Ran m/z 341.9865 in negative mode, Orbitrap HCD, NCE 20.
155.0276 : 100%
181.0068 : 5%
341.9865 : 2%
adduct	[M-H]-
candidate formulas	C14H3ClF5N3 (+0.6 ppm), C11H4ClF6N3O (-2.7 ppm), C12H11ClN3O3PS (-2.8 ppm), C9H11FNO8PS (+3.1 ppm), C13H11Cl2N3O2S (-3.3 ppm); 51 CHNOPSFCl formulas within 5 ppm
formula	C13H11Cl2N3O2S
smiles	Cc1ccsc1C(=O)NNC(=O)Nc1ccc(Cl)c(Cl)c1
